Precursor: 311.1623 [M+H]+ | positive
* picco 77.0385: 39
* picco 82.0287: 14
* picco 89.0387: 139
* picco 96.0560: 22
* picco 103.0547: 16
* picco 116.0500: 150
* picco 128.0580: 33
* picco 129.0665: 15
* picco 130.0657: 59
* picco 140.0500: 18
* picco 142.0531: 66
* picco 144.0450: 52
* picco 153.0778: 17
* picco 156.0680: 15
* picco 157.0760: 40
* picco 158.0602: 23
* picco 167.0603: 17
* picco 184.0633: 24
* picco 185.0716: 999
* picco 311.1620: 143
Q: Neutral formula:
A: C16H18N6O
Q: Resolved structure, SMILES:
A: Cc1cc(C(=O)N(C)Cc2ncnn2C)nn1-c1ccccc1
Q: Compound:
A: N,5-dimethyl-N-[(1-methyl-1H-1,2,4-triazol-5-yl)methyl]-1-phenyl-1H-pyrazole-3-carboxamide
Q: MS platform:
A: Bruker timsTOF Pro 2
Q: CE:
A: 20/40/60 eV combined
Q: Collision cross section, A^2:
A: 172.2
